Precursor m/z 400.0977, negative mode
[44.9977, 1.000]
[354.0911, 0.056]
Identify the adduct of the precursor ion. [M+HCOO]-
Q: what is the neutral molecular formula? C18H17N3O3S
Which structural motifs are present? amide, aniline nitrogen, sulfonamide, benzene ring, pyridine
Can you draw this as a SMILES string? CNC(=O)c1ccc(S(=O)(=O)N(C)c2cccc3cccnc23)cc1
Instrument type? Orbitrap ID-X
Collision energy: NCE 15%
